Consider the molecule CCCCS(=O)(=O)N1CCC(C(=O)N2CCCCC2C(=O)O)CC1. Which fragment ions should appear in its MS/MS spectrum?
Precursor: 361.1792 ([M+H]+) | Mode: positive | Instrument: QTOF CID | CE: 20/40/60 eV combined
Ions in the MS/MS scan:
84.0818 100 <C5H10N+>
130.0870 80 <C6H12NO2+>
150.0592 42 <C5H12NO2S+>
204.1061 89 <C9H18NO2S+>
232.1009 44 <C10H18NO3S+>
315.1741 50 <C15H27N2O3S+>
343.1697 81 <C16H27N2O4S+>
361.1802 27 <C16H29N2O5S+>
Ion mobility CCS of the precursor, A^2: 183.0
